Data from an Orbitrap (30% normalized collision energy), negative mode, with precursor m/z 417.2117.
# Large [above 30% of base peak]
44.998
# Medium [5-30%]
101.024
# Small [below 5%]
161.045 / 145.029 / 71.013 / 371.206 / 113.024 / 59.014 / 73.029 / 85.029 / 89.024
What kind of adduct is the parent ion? [M+HCOO]-. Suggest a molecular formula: C19H32O7. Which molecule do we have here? 3,5,5-Trimethyl-4-[3-(beta-D-glucopyranosyloxy)butyl]-2-cyclohexene-1-one. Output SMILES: CC1=CC(=O)CC(C)(C)C1CCC(C)OC1OC(CO)C(O)C(O)C1O. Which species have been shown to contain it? Epimedium sagittatum, Epimedium grandiflorum.
